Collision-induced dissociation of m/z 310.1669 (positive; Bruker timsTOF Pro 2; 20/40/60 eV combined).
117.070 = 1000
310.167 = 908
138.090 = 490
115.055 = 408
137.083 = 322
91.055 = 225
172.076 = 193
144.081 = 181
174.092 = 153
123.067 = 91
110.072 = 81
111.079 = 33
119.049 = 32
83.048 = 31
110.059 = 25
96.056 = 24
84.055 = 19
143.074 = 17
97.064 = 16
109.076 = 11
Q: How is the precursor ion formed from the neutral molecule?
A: [M+H]+
Q: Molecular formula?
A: C17H19N5O
Q: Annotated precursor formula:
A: C17H20N5O+
Q: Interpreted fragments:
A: 174.092 C11H12NO+, 172.076 C11H10NO+, 144.081 C10H10N+, 137.083 C6H9N4+, 123.067 C5H7N4+, 110.072 C5H8N3+, 91.055 C7H7+
Q: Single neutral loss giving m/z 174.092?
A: C6H8N4
Q: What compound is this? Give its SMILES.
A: Cc1ccc(-c2nc(CN3CCn4c(C)nnc4C3)co2)cc1
